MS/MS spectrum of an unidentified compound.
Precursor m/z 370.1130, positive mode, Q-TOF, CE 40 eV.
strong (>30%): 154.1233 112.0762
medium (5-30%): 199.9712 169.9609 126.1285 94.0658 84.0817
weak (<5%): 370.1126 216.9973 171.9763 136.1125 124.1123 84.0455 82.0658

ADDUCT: [M+H]+
FORMULA: C16H24BrN3O2
RDBE: 6
NAME: N-[(5-bromo-2-methoxypyridin-3-yl)methyl]-1-(propan-2-yl)piperidine-4-carboxamide
SMILES: COc1ncc(Br)cc1CNC(=O)C1CCN(C(C)C)CC1
